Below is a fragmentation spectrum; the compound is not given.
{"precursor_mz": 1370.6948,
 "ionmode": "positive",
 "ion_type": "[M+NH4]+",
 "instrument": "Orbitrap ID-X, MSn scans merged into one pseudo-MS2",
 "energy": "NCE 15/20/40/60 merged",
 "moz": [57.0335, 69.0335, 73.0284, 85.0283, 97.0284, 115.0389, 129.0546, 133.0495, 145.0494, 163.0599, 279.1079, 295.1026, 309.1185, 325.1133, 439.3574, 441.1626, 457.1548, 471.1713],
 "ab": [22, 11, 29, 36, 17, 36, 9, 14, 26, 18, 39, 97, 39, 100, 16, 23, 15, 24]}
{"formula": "C64H104O30", "smiles": "CC1OC(OC2CCC3(C)C(CCC4(C)C3CC=C3C5CC(C)(C)CCC5(C(=O)OC5OC(CO)C(OC6OCC(OC7OCC(O)C(O)C7O)C(O)C6O)C(O)C5O)CCC34C)C2(C)C)C(O)C(O)C1OC1OC(CO)C(O)C(OC2OC(CO)C(O)C(O)C2O)C1O"}
